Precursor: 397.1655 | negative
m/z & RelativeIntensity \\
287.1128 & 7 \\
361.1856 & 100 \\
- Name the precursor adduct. [M+Cl]-
- MolecularFormula: C18H26N4O4
- Annotation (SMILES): CC(C)C(=O)Nc1ncccc1C(=O)NC1CN(C(=O)OC(C)(C)C)C1
- Instrument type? Orbitrap ID-X
- CE: NCE 15
